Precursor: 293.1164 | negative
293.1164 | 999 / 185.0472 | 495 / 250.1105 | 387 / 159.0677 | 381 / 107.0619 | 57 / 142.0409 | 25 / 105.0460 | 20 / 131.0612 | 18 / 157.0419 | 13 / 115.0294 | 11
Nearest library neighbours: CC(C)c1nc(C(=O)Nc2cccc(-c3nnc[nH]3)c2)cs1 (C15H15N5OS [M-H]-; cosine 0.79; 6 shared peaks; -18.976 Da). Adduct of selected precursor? [M-H]-. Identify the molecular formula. C15H14N6O. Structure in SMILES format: O=C(Nc1cccc(-c2nnc[nH]2)c1)c1n[nH]c2c1CCC2. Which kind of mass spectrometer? Bruker timsTOF Pro 2. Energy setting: stepped 20/40/60 eV. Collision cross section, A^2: 172.8.
